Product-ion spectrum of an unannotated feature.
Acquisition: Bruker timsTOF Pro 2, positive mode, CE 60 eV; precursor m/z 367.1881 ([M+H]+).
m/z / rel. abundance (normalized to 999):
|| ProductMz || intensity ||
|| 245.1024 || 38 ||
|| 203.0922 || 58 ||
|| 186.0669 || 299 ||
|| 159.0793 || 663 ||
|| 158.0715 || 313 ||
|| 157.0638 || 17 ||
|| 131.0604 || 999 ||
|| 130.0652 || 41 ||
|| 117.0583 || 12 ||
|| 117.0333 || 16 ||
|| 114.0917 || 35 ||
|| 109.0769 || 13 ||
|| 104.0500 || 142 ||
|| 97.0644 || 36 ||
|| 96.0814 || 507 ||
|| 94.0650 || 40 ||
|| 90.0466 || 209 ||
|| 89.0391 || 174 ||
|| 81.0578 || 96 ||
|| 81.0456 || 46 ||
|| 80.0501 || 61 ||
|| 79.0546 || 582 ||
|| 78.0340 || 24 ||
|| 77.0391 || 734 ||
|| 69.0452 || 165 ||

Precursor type [M+H]+; M(neutral) = 367.1881 - 1.0073 = 366.1808 Da.
My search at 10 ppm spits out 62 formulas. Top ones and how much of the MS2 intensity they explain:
C19H22N6O2 +1.1 ppm, 100%
C16H23FN6O3 -2.0 ppm, 100%
C18H26N2O6 +4.7 ppm, 100%
Fragment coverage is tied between C19H22N6O2 and C18H26N2O6; the assignment is C19H22N6O2 (+1.1 ppm, RDBE 12).
The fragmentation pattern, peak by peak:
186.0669 C10H8N3O+, loss of C9H15N3O
158.0715 C9H8N3+, loss of C10H15N3O2
131.0604 C8H7N2+, loss of C11H16N4O2
96.0814 C6H10N+, loss of C13H13N5O2
90.0466 C7H6+, loss of C12H17N6O2
89.0391 C7H5+, loss of C12H18N6O2
79.0546 C6H7+, loss of C13H16N6O2
77.0391 C6H5+, loss of C13H18N6O2; phenyl
69.0452 C3H5N2+, loss of C16H18N4O2
Parts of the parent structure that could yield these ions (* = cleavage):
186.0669 *C(=O)Cc1ccc(-n2cnnc2)cc1
158.0715 *Cc1ccc(-n2cnnc2)cc1
90.0466 *Cc1ccc(*)cc1
89.0391 *Cc1ccc(*)cc1
In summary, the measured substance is O=C(Cc1ccc(-n2cnnc2)cc1)NC1CC(Cn2cccn2)CC1O, of composition C19H22N6O2.
